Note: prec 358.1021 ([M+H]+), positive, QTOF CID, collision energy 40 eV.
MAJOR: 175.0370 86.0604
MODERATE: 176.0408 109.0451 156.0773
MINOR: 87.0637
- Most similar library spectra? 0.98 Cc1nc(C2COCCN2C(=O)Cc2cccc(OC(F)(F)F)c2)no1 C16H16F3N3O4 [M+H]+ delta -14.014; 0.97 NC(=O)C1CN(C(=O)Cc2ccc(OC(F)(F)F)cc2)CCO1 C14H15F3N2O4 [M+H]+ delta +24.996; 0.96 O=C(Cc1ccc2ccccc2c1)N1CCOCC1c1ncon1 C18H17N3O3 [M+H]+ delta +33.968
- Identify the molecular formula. C15H14F3N3O4
- Candidate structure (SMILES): O=C(Cc1cccc(OC(F)(F)F)c1)N1CCOCC1c1ncon1
